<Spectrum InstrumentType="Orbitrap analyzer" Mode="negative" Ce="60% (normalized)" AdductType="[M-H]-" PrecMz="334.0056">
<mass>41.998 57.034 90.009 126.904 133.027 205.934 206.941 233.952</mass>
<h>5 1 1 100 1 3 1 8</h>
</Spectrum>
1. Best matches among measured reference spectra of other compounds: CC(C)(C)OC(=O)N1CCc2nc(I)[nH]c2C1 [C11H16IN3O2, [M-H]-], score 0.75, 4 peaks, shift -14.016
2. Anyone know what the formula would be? C10H14IN3O2
3. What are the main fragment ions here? 233.952 C5H5IN3-, 41.998 CNO-
4. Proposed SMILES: CC(C)(C)OC(=O)N1Cc2[nH]nc(I)c2C1
